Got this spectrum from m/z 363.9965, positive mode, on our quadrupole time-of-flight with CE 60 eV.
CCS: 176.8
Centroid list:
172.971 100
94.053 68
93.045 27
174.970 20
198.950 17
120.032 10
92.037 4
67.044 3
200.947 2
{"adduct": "[M+H]+", "formula": "C11H14BrN3O4S", "smiles": "COC1CS(=O)(=O)CC1NC(=O)Nc1ccncc1Br"}
